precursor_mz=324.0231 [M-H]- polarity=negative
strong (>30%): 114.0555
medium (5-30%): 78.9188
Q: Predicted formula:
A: C14H16BrNO3
Q: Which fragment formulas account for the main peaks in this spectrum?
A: 114.0555 C5H8NO2-; 78.9188 Br-
Q: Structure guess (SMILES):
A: c1ccc(Br)c(CCC(=O)N2CCCC2C(=O)O)c1
Q: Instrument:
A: Bruker timsTOF Pro 2
Q: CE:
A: 40 eV
Q: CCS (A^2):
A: 242.8
